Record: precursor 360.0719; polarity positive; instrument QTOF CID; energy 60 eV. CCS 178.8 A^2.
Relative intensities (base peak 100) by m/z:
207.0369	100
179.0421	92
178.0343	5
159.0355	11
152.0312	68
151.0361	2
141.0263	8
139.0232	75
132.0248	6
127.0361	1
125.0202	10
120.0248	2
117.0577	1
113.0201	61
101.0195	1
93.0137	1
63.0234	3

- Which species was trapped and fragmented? [M+H]+
- What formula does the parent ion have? C18H13ClF2N3O+
- If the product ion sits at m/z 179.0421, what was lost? C9H8ClNO
- Which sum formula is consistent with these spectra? C18H12ClF2N3O
- Structure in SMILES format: O=C(c1ccn(-c2c(F)cccc2F)n1)N1CCc2c(Cl)cccc21
